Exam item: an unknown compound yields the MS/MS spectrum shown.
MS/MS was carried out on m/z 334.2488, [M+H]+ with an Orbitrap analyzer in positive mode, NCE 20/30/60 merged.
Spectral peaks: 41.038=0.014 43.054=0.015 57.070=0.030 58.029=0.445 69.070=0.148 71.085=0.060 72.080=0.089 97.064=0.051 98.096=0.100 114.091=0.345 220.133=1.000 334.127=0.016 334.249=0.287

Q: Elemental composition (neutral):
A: C19H31N3O2
Q: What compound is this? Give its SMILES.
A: CC(C)(C)NC(=O)COc1ccc(CNCC2CCNCC2)cc1
